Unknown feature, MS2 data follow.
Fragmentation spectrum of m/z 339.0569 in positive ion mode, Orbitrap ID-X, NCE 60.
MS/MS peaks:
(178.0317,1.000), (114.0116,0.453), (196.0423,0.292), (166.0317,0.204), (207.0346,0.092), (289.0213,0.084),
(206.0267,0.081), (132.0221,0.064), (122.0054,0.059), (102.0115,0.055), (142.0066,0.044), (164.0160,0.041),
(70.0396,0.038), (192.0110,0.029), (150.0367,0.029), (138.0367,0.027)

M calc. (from [M+H]+): 339.0569 - 1.0073 = 338.0496 Da
5 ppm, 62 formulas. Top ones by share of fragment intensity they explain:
C10H12F2N4O5S -0.1 ppm, 97%
C8H15ClN8OS2 -0.7 ppm, 97%
C13H14N4O3S2 -3.3 ppm, 97%
Parsimony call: C13H14N4O3S2 (-3.3 ppm, RDBE 9) beats C10H12F2N4O5S, which covers the fragments equally but needs more heteroatom kinds.
Interpretation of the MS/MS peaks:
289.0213 C12H9N4OS2+, loss of CH6O2
206.0267 C10H8NO2S+, loss of C3H7N3OS
196.0423 C9H10NO2S+, loss of C4H5N3OS
178.0317 C9H8NOS+, loss of C4H7N3O2S
166.0317 C8H8NOS+, loss of C5H7N3O2S
142.0066 C4H4N3OS+, loss of C9H11NO2S
122.0054 C6H4NS+, loss of C7H11N3O3S
114.0116 C3H4N3S+, loss of C10H11NO3S
102.0115 C2H4N3S+, loss of C11H11NO3S
Rough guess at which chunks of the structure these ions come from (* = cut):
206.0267 *CC(=O)Nc1sc2c(c1C(*)=O)CCC2
196.0423 *Nc1sc2c(c1C(=O)OC)CCC2
178.0317 *CC(=O)Nc1sc2c(c1*)CCC2
142.0066 *C(=O)CSc1ncn[nH]1
The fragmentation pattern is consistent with COC(=O)c1c(NC(=O)CSc2ncn[nH]2)sc2c1CCC2, formula C13H14N4O3S2.
